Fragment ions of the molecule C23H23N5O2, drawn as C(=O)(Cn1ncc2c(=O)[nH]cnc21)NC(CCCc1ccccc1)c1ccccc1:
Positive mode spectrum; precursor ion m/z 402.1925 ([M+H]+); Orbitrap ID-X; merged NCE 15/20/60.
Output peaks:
Minor [≤ 5 %]:
116.0617 [C9H8+]; 117.0695 [C9H9+]
Intermediate [5–30 %]:
129.0695 [C10H9+]; 137.0455 [C5H5N4O+]; 149.0455 [C6H5N4O+]
Dominant [> 30 %]:
91.0538 [C7H7+]; 131.0852 [C10H11+]; 194.0674 [C7H8N5O2+]
